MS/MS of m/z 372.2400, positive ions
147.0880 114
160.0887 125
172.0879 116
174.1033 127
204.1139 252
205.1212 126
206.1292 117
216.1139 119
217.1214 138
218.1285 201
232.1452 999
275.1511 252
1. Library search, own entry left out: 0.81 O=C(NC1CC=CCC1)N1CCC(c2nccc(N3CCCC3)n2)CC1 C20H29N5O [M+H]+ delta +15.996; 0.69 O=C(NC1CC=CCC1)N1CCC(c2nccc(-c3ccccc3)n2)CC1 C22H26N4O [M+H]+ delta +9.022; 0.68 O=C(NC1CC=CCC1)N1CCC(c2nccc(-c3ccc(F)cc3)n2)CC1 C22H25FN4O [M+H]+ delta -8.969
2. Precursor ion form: [M+H]+
3. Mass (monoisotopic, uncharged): 371.2321
4. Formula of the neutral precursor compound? C20H29N5O2
5. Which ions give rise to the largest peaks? 275.1511 C14H19N4O2+, 232.1452 C13H18N3O+, 204.1139 C11H14N3O+
6. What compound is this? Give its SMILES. O=C(NC1CC=CCC1)N1CCC(c2nccc(N3CCOCC3)n2)CC1
7. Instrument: Bruker timsTOF Pro 2
8. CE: 60 eV
9. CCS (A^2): 195.8
